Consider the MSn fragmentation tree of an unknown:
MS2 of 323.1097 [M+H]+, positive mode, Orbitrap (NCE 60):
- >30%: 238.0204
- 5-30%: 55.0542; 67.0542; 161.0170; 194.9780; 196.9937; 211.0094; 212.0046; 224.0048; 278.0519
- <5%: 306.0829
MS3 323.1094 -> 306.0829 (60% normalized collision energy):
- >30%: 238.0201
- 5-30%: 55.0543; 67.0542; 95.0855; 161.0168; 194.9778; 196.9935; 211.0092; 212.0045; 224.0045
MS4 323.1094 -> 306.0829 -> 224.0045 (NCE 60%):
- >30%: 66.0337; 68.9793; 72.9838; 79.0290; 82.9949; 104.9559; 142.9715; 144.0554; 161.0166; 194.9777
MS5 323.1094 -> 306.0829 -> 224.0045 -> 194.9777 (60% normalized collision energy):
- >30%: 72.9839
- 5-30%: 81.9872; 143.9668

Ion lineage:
C15H20ClN4S+ -(H3N)-> C15H17ClN3S+ -(C6H10)-> C9H7ClN3S+ -(CH3N)-> C8H4ClN2S+
{"formula": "C15H19ClN4S", "smiles": "CC(N)C1CCCN(c2ccc(-c3ccc(Cl)s3)nn2)C1"}
